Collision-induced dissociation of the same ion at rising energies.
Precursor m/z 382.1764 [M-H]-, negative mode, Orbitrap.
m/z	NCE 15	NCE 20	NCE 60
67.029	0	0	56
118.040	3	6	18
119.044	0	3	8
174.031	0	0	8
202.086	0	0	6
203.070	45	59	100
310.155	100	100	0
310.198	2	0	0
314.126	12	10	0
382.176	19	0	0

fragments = 310.155 C18H20N3O2-; 67.029 C3H3N2-
formula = C21H25N3O4
smiles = CCCc1cc(=O)oc2cc(OC(C)C(=O)NCCCn3ccnc3)ccc12
name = N-[3-(1H-imidazol-1-yl)propyl]-2-[(2-oxo-4-propyl-2H-chromen-7-yl)oxy]propanamide
